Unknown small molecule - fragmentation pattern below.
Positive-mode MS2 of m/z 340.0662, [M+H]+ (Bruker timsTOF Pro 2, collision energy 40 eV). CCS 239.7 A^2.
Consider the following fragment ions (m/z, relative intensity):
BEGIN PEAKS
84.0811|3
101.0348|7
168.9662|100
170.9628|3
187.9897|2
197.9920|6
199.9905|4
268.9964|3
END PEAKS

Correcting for [M+H]+, the parent compound comes out at 340.0662 - 1.0073 = 339.0589 Da.
The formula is C14H18BrN3O2 (+2.0 ppm, RDBE 7).
Fragment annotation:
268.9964 C10H10BrN2O2+, loss of C4H9N
197.9920 C8H9BrN+, loss of C6H10N2O2
168.9662 C7H6Br+, loss of C7H13N3O2
101.0348 C3H5N2O2+, loss of C11H14BrN
84.0811 C5H10N+, loss of C9H9BrN2O2
The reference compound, NC(=O)NCC(=O)N(Cc1cccc(Br)c1)CC1CC1, has the formula C14H18BrN3O2.
